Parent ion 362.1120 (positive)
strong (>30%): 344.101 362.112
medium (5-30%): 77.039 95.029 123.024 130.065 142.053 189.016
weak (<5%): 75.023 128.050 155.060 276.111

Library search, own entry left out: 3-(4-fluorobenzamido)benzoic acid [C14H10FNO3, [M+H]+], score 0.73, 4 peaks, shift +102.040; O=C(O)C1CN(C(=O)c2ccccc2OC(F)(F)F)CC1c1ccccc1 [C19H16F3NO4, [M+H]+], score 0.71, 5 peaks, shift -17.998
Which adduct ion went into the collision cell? [M+H]+
From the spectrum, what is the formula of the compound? C18H14F3N3O2
Which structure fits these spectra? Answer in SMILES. Cc1cn(-c2ccccc2)nc1NC(=O)c1ccccc1OC(F)(F)F
Structure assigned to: N-(4-methyl-1-phenyl-1H-pyrazol-3-yl)-2-(trifluoromethoxy)benzamide
MS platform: Bruker timsTOF Pro 2
Energy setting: stepped 20/40/60 eV
Collision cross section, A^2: 177.2
